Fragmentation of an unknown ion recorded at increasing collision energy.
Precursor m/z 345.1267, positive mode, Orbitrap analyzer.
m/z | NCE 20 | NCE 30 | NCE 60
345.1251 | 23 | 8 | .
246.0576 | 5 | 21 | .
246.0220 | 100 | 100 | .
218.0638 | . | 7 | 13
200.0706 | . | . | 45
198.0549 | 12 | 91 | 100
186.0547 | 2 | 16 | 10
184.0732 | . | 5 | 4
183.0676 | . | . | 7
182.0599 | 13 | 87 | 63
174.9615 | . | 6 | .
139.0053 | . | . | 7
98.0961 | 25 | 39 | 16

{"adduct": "[M+H]+", "fragments": "246.0576 C13H12NO2S+; 246.0220 C12H8NO3S+; 218.0638 C12H12NOS+; 182.0599 C12H8NO+; 98.0961 C6H12N+", "formula": "C18H20N2O3S", "smiles": "CN1C(=O)c2cccc3c(S(=O)(=O)N4CCCCCC4)ccc1c23", "name": "6-(1-azepanylsulfonyl)-1-methylbenzo[cd]indol-2(1H)-one"}
